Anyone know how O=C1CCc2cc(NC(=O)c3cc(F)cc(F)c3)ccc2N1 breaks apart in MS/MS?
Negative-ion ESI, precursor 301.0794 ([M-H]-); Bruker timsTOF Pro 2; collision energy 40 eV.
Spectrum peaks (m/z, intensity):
Strong [30-100%]: m/z 93.015 [C6H2F-]	113.021 [C6H3F2-]	187.052 [C10H7N2O2-]
Medium [5-30%]: m/z 73.009 [C6H-]	159.056 [C9H7N2O-]	169.041 [C10H5N2O-]	185.036
Weak [0-5%]: m/z 142.029 [C9H4NO-]	157.042
CCS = 169.9
